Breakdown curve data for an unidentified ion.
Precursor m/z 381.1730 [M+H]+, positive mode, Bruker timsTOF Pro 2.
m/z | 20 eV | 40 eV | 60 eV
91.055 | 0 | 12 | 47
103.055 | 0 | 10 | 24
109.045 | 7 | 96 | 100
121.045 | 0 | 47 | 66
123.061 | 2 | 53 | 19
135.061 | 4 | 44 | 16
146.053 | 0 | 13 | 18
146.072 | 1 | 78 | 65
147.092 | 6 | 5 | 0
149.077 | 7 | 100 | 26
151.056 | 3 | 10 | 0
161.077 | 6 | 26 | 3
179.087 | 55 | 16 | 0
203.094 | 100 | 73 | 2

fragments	179.087 C11H12FO+; 161.077 C11H10F+; 149.077 C10H10F+; 146.053 C10H7F+; 135.061 C9H8F+; 123.061 C8H8F+; 121.045 C8H6F+; 109.045 C7H6F+
formula	C21H21FN4O2
smiles	O=C(Cn1cc(-c2ccccc2)nn1)NC1(c2ccc(F)cc2)CCOCC1
name	N-[4-(4-fluorophenyl)oxan-4-yl]-2-(4-phenyl-1H-1,2,3-triazol-1-yl)acetamide
